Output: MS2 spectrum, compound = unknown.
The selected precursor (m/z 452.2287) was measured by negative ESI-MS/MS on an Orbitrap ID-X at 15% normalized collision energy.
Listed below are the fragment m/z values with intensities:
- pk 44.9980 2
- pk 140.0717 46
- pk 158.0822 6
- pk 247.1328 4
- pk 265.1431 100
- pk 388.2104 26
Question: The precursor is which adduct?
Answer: [M+HCOO]-
Question: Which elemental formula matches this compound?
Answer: C22H33NO6
Question: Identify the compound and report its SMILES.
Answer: CC(=O)NC(C(=O)OC1CCC(C)(C)C2CC=C3C(=O)OCC3(O)C12C)C(C)C
Question: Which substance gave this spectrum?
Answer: Berkedrimane B
Question: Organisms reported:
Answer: Penicillium solitum
